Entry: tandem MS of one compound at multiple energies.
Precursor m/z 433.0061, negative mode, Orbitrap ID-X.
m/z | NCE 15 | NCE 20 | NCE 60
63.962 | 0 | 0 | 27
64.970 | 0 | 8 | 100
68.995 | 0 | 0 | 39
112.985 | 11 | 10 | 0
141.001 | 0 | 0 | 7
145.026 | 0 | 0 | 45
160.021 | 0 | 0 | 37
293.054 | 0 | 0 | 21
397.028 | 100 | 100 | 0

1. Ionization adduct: [M+Cl]-
2. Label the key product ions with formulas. 397.028 C17H12F3N2O2S2-
3. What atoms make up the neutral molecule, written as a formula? C17H13F3N2O2S2
4. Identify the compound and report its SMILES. O=S(=O)(NCc1ccnc(-c2ccsc2)c1)c1ccccc1C(F)(F)F
